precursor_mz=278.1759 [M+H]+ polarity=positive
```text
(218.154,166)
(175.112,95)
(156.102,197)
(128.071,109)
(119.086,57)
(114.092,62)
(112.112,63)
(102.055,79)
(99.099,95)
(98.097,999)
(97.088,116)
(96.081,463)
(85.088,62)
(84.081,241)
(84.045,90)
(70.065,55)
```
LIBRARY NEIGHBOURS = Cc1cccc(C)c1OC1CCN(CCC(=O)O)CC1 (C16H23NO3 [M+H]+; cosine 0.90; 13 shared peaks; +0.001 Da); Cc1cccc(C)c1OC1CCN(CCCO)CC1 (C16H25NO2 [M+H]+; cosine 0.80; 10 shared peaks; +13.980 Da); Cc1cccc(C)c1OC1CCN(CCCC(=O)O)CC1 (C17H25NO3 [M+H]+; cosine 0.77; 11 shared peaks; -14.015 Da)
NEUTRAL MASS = 277.1678
FORMULA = C16H23NO3
PRECURSOR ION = C16H24NO3+
FRAGMENTS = 218.154 C14H20NO+, 175.112 C12H15O+, 156.102 C8H14NO2+, 128.071 C6H10NO2+, 98.097 C6H12N+, 96.081 C6H10N+, 84.081 C5H10N+, 84.045 C4H6NO+
GROUPS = carboxylic acid; tertiary amine; benzene ring; piperidine
SMILES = Cc1ccc(C)c(OC2CCN(CCC(=O)O)CC2)c1
INSTRUMENT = Bruker timsTOF Pro 2
COLLISION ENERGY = 40 eV
CCS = 171.1
